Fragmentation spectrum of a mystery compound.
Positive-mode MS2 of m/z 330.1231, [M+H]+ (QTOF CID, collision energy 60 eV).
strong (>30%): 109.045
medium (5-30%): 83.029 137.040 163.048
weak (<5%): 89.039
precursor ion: C15H16F4N3O+
fragments: 163.048 C6H6F3N2+, 137.040 C8H6FO+, 109.045 C7H6F+
diagnostic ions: 109.045 = fluorobenzyl
formula: C15H15F4N3O
groups: amide; benzene ring; imidazole; trifluoromethyl; aryl fluoride
smiles: Cc1ccc(C(=O)N(C)Cc2nccn2CC(F)(F)F)cc1F
